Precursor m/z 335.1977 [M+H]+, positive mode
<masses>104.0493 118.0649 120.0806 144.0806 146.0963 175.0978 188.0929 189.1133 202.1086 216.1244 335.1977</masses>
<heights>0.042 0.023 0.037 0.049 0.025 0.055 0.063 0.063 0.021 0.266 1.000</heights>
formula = C19H22N6
groups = aniline nitrogen, benzene ring, piperazine, pyrimidine
smiles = c1ccc(N2CCN(c3c4c(nc5ncnn35)CCCC4)CC2)cc1
instrument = Orbitrap ID-X
collision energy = merged NCE 20/60
